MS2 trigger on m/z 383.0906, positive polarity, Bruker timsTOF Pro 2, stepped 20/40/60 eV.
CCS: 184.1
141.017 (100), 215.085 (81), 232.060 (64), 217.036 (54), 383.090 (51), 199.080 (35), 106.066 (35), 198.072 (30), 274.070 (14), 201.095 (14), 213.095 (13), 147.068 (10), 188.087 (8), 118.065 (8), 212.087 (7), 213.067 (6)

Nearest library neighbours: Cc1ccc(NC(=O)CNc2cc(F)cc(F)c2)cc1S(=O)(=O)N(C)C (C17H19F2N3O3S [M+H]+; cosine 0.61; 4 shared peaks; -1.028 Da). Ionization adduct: [M+H]+. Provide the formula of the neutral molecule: C17H19FN2O3S2. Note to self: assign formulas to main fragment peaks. 274.070 C15H13FNOS+, 232.060 C13H11FNS+, 147.068 C9H9NO+, 141.017 C7H6FS+, 106.066 C7H8N+. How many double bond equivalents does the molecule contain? 9. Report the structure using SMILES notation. Cc1ccc(NC(=O)CSc2ccccc2F)cc1S(=O)(=O)N(C)C.
